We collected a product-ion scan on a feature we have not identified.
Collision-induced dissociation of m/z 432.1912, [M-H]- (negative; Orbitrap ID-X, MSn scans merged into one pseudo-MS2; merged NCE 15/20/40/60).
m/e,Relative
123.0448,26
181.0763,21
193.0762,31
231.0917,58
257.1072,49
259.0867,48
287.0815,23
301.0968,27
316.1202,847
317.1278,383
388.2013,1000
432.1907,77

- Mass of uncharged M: 433.2002
- Parent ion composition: C25H26N3O4-
- MS2 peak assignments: 388.2013 C24H26N3O2-; 317.1278 C20H17N2O2-; 316.1202 C20H16N2O2-; 259.0867 C17H11N2O-; 257.1072 C18H13N2-; 231.0917 C16H11N2-
- Determine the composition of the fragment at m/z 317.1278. C20H17N2O2-
- So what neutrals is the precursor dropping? CO2 (carbon dioxide) to 388.2013
- Assigned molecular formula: C25H27N3O4
- double_bond_equivalents: 14
- How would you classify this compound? Alkaloids and derivatives / Camptothecins
- What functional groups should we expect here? lactone, alcohol, secondary amine, benzene ring, pyridine
- Annotation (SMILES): CCC1(O)C(=O)OCc2c1cc1n(c2=O)Cc2c-1nc1ccccc1c2CCNC(C)C
- Structure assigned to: Belotecan
